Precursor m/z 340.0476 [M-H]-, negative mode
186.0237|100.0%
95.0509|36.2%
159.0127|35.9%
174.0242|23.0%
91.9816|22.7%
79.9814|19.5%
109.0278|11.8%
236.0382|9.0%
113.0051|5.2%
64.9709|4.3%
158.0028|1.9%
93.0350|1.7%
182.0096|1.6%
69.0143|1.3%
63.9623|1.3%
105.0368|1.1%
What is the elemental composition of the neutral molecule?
C12H14F3NO5S
Write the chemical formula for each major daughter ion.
109.0278 C4H4F3-, 91.9816 CH2NO2S-, 79.9814 H2NO2S-
SMILES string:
O=C(O)C1CN(S(=O)(=O)c2cc(C)oc2C)CC1C(F)(F)F
Instrument:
Bruker timsTOF Pro 2
CE:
40 eV
CCS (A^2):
163.4
